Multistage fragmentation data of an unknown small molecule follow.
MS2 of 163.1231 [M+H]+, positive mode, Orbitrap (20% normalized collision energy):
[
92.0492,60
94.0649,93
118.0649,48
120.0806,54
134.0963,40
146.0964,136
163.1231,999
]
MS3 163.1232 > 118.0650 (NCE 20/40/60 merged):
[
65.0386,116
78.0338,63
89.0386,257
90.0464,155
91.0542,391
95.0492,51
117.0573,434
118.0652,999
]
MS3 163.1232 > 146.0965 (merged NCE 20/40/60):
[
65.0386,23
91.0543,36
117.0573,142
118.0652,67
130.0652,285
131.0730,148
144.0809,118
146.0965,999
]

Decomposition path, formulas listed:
C10H15N2+ -(C2H7N)-> C8H8N+
C10H15N2+ -(H3N)-> C10H12N+
{"formula": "C10H14N2", "class": "Alkaloids and derivatives", "smiles": "c1cncc(C2CCCCN2)c1", "name": "3-(piperidin-2-yl)pyridine"}
